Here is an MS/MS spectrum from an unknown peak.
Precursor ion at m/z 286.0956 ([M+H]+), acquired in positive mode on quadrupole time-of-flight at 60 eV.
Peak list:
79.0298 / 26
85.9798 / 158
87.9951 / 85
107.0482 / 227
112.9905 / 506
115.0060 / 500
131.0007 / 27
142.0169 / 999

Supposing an [M+H]+ ion, M works out to 286.0956 - 1.0073 = 285.0883 Da.
29 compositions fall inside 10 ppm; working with C12H16ClN3O3 (+1.1 ppm; RDBE 6).
Proposed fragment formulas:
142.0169 C5H5ClN3+, loss of C7H12O3
115.0060 C4H4ClN2+, loss of C8H13NO3
112.9905 C4H2ClN2+, loss of C8H15NO3
107.0482 C7H7O+, loss of C5H10ClN3O2
Bond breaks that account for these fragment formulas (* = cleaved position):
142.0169 *CNc1ncc(Cl)cn1
115.0060 *c1ncc(Cl)cn1
112.9905 *c1ncc(Cl)cn1
Structure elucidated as O=C(O)C(CNc1ncc(Cl)cn1)C1CCOCC1; its formula is C12H16ClN3O3.
